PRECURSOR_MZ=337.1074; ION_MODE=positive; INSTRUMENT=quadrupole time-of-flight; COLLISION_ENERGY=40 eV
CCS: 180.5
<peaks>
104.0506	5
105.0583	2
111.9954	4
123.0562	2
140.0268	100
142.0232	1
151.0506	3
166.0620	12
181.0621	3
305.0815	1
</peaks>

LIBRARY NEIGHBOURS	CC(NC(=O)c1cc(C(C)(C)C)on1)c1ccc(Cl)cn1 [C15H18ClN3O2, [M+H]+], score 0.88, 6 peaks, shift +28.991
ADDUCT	[M+H]+
CANDIDATE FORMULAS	C11H18FN4O5P (+0.7 ppm), C15H17ClN4O3 (+3.6 ppm), C14H25O3PS2 (+5.5 ppm), C14H21ClO7 (+7.6 ppm), C11H13FN10S (-8.4 ppm); 94 CHNOPSFCl formulas within 10 ppm
FORMULA	C15H17ClN4O3
FRAGMENTS	166.0620 C7H8N3O2+; 151.0506 C7H7N2O2+; 140.0268 C7H7ClN+; 111.9954 C5H3ClN+; 104.0506 C7H6N+
GROUPS	amide; methoxy; pyridine; aryl chloride
SMILES	COCCn1nc(C(=O)NC(C)c2ccc(Cl)cn2)ccc1=O
